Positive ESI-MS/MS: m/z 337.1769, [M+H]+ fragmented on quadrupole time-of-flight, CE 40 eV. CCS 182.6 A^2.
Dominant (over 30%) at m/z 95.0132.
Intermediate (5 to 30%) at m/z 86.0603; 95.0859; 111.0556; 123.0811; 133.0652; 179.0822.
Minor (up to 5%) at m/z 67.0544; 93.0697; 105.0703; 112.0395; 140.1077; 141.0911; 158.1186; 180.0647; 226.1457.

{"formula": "C17H24N2O5", "smiles": "O=C(CCCNC(=O)c1ccco1)NC1CCCCCC1C(=O)O"}
